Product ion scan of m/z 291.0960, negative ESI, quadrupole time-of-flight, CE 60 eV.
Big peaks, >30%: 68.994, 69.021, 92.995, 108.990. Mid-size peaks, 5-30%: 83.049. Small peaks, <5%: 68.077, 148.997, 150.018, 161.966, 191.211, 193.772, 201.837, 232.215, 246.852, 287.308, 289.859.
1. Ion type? [M-H]-
2. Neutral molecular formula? C12H15F3N2O3
3. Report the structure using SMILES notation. Cc1noc(C(F)(F)F)c1C(=O)NCC1(CO)CCC1
